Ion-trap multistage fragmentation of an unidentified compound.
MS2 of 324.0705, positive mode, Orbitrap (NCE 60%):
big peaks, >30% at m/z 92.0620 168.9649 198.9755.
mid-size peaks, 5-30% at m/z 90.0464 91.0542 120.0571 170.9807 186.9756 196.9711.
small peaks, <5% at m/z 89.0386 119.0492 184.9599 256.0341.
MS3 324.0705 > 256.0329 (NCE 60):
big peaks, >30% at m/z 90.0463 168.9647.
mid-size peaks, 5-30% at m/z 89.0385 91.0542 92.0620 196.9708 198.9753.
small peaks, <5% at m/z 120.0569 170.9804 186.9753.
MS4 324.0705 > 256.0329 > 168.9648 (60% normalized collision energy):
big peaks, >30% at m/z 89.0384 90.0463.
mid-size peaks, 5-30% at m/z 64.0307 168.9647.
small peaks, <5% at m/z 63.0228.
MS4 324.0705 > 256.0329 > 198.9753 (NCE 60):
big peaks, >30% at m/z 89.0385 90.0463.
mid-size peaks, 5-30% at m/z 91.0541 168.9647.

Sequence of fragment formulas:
C14H19BrN3O+ -(C3H4N2)-> C11H15BrNO+ -(C4H9NO)-> C7H6Br+
C14H19BrN3O+ -(C3H4N2)-> C11H15BrNO+ -(C3H7N)-> C8H8BrO+
1. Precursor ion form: [M+H]+
2. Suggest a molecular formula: C14H18BrN3O
3. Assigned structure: COc1ccc(Br)cc1CNCCCn1ccnc1
